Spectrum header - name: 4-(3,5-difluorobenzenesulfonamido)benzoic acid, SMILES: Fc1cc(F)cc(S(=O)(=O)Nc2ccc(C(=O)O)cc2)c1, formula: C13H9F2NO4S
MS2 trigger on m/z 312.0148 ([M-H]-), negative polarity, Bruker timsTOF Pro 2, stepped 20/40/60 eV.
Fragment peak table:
312.015 <100.0> C13H8F2NO4S-, 204.063 <31.1>, 92.051 <29.2>, 268.026 <10.6> C12H8F2NO2S-, 202.047 <8.2>, 136.041 <7.7> C7H6NO2-, 164.051 <5.1>, 129.016 <4.9>
Collision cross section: 162.3
